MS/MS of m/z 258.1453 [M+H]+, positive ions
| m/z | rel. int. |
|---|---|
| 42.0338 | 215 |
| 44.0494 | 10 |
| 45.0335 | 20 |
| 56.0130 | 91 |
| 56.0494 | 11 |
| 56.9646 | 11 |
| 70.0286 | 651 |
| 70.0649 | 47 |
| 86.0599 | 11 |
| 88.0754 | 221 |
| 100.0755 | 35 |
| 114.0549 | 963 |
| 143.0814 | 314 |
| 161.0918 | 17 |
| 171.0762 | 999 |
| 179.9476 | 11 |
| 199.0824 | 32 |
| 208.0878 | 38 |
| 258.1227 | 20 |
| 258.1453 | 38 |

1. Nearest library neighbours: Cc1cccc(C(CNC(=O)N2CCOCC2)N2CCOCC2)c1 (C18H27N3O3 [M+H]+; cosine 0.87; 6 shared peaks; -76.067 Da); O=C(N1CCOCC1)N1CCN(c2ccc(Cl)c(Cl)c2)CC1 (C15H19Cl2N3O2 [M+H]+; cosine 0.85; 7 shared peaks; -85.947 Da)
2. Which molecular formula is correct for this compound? C11H19N3O4
3. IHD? 4
4. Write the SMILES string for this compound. O=C(CNC(=O)N1CCOCC1)N1CCOCC1
5. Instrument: Orbitrap ID-X, MSn scans merged into one pseudo-MS2
6. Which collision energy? merged NCE 15/20/40/60
